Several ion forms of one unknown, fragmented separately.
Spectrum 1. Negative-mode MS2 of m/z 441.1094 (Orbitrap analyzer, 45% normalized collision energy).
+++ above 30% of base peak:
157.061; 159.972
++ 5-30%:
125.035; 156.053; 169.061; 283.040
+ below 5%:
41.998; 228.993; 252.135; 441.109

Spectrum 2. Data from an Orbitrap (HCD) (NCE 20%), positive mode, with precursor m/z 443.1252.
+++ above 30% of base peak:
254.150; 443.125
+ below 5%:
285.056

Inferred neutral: 442.1167 from 441.1094 as [M-H]-, 442.1179 from 443.1252 as [M+H]+
formula: C19H24Cl2N4O4
fragments: from the [M+H]+ precursor, 285.056 C13H15Cl2N2O+; 254.150 C12H20N3O3+
smiles: COCCN1C(=O)CN(C2CCN(CC(=O)Nc3ccc(Cl)c(Cl)c3)CC2)C1=O
